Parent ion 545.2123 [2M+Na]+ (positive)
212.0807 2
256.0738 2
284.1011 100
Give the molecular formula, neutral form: C13H15N3O3
What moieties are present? ester; methoxy; benzene ring; imidazole
Best-matching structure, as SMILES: CCOC(=O)c1ncn(-c2ccc(OC)cc2)c1N
Which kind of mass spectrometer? Bruker timsTOF Pro 2
Energy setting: 40 eV
Collision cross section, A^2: 250.1
